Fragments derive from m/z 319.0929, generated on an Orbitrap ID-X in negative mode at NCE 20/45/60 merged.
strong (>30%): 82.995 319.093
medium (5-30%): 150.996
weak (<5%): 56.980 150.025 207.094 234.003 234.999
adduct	[M-H]-
neutral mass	320.1017
formula	C16H20N2OS2
smiles	C1c2sc(NC(=O)c3cccs3)nc2CCC1C(C)(C)C
